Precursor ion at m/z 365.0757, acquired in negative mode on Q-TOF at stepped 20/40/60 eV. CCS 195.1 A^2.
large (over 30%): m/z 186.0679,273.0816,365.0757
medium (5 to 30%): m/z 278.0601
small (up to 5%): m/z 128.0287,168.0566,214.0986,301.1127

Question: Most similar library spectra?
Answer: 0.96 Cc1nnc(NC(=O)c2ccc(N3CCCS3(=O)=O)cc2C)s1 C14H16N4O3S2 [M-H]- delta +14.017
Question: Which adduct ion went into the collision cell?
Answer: [M-H]-
Question: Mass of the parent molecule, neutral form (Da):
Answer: 366.0820
Question: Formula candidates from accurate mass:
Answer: C10H22O12S (-0.6 ppm), C14H18Cl2F2N4O (+1.1 ppm), C15H18N4O3S2 (+2.6 ppm); 154 CHNOPSFCl formulas within 10 ppm
Question: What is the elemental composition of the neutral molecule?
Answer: C15H18N4O3S2
Question: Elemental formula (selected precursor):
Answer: C15H17N4O3S2-
Question: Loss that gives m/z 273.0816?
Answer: C2H4O2S
Question: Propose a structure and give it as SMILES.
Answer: CCc1nnc(NC(=O)c2ccc(N3CCCS3(=O)=O)cc2C)s1
